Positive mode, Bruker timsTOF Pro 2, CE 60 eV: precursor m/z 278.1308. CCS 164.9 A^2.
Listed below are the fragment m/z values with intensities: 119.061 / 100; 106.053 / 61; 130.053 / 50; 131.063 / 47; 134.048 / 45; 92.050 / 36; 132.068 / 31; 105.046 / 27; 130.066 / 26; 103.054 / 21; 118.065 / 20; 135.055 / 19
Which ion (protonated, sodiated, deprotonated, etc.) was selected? [M+H]+
What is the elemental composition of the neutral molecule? C14H16FN3O2
Inferred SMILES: O=C(NCCCF)c1ccc2[nH]c(=O)n(C3CC3)c2c1
